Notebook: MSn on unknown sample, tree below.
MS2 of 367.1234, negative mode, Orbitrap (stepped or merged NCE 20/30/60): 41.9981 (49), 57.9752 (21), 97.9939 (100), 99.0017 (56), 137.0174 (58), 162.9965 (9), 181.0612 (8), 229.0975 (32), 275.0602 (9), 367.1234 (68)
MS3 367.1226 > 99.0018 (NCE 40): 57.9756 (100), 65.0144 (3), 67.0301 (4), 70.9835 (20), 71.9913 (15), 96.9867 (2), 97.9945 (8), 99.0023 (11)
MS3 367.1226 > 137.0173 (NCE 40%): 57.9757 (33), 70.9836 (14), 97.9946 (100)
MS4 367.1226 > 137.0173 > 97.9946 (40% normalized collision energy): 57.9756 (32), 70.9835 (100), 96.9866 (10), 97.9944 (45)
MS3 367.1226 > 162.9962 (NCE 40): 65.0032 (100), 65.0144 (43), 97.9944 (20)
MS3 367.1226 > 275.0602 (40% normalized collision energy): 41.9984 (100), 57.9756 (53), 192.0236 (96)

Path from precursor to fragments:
C19H19N4O2S- -(C13H14N2O2)-> C6H5N2S- -(C3H3)-> C3H2N2S-
C19H19N4O2S- -(C12H16N2O)-> C7H3N2OS-
C19H19N4O2S- -(C7H8)-> C12H11N4O2S-
Adduct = [M-H]-
Formula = C19H20N4O2S
Smiles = O=C1NCCCN(C(=O)Cc2csc3nccn23)C1Cc1ccccc1
